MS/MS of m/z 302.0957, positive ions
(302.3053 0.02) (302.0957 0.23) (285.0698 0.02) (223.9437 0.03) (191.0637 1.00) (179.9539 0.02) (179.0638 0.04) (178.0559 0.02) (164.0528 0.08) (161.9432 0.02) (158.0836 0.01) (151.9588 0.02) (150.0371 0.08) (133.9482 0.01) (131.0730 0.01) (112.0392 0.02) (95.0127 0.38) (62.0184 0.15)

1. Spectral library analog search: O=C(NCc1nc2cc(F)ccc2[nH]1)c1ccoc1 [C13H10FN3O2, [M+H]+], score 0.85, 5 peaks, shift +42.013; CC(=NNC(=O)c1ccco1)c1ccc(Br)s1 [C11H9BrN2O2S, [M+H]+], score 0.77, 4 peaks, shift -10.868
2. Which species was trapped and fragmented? [M+H]+
3. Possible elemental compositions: C15H15N3O2S (-0.2 ppm), C9H14F3N3O5 (-0.4 ppm), C13H9F2N7 (-1.1 ppm), C15H12F5N (-1.9 ppm), C12H16FN3O3S (-4.0 ppm); 23 CHNOPSFCl formulas within 5 ppm
4. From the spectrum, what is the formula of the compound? C15H15N3O2S
5. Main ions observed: 191.0637 C10H11N2S+; 179.0638 C9H11N2S+; 95.0127 C5H3O2+
6. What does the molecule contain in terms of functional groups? amide; furan; thiophene; pyrazole
7. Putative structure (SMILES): Cn1cc(-c2ccc(CCNC(=O)c3ccoc3)s2)cn1
8. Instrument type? Orbitrap ID-X
9. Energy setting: NCE 30
